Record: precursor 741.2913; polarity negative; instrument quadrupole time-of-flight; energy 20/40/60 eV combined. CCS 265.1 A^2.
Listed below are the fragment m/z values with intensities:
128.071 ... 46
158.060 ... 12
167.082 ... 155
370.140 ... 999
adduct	[2M-H]-
neutral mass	371.1481
formula	C19H21N3O5
smiles	O=C(O)C1CCCN(C(=O)Cn2c(=O)ccn(Cc3ccccc3)c2=O)C1
